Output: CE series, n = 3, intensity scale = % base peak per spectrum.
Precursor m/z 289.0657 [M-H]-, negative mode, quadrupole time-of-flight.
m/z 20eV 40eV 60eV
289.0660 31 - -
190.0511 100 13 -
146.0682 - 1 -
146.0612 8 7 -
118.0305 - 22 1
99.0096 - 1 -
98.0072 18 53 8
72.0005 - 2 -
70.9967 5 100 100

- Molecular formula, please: C14H14N2O3S
- SMILES: Cc1ncsc1C(=O)Nc1ccc(CCC(=O)O)cc1
- What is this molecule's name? 3-[4-(4-methyl-1,3-thiazole-5-amido)phenyl]propanoic acid
